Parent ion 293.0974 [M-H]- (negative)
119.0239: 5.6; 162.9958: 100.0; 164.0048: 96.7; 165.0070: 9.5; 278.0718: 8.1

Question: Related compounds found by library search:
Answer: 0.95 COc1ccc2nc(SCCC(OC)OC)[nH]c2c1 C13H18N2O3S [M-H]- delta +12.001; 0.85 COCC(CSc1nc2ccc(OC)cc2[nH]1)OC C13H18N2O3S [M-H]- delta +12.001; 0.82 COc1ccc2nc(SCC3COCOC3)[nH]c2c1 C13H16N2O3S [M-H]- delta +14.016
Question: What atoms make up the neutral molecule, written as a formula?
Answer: C14H18N2O3S
Question: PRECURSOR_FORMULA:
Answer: C14H17N2O3S-
Question: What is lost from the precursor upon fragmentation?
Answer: CH3 (a methyl radical) to 278.0718
Question: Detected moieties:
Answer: methoxy, thioether, benzene ring, imidazole
Question: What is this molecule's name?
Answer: 2-{[2-(1,3-dioxan-2-yl)ethyl]sulfanyl}-6-methoxy-1H-1,3-benzodiazole
Question: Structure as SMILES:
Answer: COc1ccc2nc(SCCC3OCCCO3)[nH]c2c1
Question: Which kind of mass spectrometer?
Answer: Bruker timsTOF Pro 2
Question: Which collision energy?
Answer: 40 eV
Question: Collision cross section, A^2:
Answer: 169.6
